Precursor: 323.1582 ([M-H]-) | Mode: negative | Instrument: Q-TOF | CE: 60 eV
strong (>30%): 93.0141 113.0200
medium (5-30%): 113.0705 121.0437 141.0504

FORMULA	C17H22F2N2O2
PRECURSOR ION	C17H21F2N2O2-
SMILES	CC(=O)N1CCCC1C(=O)NC(C)CCc1ccc(F)c(F)c1
NAME	1-acetyl-N-[4-(3,4-difluorophenyl)butan-2-yl]pyrrolidine-2-carboxamide
